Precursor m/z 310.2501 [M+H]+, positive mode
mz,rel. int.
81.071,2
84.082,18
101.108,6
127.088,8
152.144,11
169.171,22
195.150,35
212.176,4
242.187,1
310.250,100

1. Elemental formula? C17H31N3O2
2. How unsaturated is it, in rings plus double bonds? 4
3. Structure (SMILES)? CC(C)=CCN1CCC(NC(=O)NC(C)(CO)C2CC2)CC1
4. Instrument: Bruker timsTOF Pro 2
5. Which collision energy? stepped 20/40/60 eV
6. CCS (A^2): 180.1
